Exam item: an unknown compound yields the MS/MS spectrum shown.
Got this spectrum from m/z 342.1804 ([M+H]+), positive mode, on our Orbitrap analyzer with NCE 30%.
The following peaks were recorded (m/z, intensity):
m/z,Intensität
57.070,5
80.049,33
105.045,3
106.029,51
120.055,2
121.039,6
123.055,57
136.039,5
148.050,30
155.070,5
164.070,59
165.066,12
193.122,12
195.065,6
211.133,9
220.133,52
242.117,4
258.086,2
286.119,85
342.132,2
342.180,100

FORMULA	C19H23N3O3
SMILES	C(=O)(NN=Cc1ccc(OCCCC)c(OCC)c1)c1cccnc1
NAME	N'-(4-butoxy-3-ethoxybenzylidene)nicotinohydrazide
